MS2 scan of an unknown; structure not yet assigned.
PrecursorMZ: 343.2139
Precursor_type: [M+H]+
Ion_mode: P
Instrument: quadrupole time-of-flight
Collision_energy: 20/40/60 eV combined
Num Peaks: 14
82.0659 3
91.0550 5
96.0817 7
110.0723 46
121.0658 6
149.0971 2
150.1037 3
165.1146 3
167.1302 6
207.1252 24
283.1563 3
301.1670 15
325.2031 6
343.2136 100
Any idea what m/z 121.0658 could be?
C8H9O+
Neutral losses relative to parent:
H2O (water) to 325.2031, C3H6 (propene) to 301.1670
Fingerprint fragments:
91.0550 = benzyl/tropylium
What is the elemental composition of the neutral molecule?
C19H26N4O2
SMILES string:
CC(C)c1ccccc1OCC(=O)N1CCC(c2nncn2C)CC1
State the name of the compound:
1-[4-(4-methyl-4H-1,2,4-triazol-3-yl)piperidin-1-yl]-2-[2-(propan-2-yl)phenoxy]ethan-1-one
